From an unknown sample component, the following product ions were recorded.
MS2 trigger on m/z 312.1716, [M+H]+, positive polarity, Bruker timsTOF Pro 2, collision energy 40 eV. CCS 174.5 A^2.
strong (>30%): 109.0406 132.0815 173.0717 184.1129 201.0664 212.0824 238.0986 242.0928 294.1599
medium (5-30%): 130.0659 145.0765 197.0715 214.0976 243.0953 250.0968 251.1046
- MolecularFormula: C18H21N3O2
- Report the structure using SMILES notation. CCCC1CCc2ccccc2N1C(=O)c1cc(OC)ncn1
